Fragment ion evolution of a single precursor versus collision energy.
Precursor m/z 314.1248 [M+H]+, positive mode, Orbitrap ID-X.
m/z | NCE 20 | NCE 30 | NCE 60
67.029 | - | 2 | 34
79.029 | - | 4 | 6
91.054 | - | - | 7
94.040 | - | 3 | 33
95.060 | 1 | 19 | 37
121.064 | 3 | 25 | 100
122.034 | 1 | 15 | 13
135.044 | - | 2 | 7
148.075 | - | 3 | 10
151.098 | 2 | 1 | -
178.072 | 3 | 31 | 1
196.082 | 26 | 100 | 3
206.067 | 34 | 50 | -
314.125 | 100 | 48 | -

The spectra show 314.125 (C15H16N5O3+) as the strongest signal at low energy, with 121.064 (C8H9O+) taking its place at high energy.
Identify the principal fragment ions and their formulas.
206.067 C8H8N5O2+, 178.072 C7H8N5O+, 121.064 C8H9O+
MolecularFormula:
C15H15N5O3
Structure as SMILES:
n1cn(CC(=O)c2ccc(OC)cc2)c(=O)c2nnn(CC)c12
